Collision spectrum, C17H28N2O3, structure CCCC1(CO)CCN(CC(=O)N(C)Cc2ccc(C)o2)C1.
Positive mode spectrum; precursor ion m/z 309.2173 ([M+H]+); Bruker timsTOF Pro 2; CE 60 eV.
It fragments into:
high, over 30%:
95.049 [C6H7O+]
mid, 5 to 30%:
67.054 [C5H7+]	156.139 [C9H18NO+]
low, up to 5%:
69.070 [C5H9+]	96.081 [C6H10N+]	65.039 [C5H5+]	95.086 [C7H11+]	86.060 [C4H8NO+]
Ion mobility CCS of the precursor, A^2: 176.8
